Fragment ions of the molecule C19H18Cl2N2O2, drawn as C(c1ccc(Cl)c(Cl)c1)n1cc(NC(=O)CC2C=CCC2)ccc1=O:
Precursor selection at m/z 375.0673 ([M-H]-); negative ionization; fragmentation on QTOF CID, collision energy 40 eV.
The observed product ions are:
strong (>30%): 108.033 [C5H4N2O-] 135.020 [C6H3N2O2-] 216.091 [C12H12N2O2-]
medium (5-30%): 172.076
weak (<5%): 158.061 215.082 [C12H11N2O2-]
